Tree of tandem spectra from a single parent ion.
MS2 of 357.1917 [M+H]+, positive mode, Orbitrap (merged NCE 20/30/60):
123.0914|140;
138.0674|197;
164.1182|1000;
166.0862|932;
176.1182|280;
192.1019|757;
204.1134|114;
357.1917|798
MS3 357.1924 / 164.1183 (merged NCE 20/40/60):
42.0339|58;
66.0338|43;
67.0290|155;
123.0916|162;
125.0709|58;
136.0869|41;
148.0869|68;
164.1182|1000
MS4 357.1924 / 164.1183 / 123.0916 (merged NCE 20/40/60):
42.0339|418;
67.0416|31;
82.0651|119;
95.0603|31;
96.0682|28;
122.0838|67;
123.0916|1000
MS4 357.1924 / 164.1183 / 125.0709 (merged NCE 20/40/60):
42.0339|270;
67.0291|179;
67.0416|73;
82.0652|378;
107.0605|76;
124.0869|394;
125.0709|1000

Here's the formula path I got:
C19H25N4O3+, minus C10H11NO3 gives C9H14N3+, minus C2H3N gives C7H11N2+
1. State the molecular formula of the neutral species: C19H24N4O3
2. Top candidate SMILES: COc1cc(OC)cc(N2CCC(N(C)c3nc(C)cc(C)n3)C2=O)c1
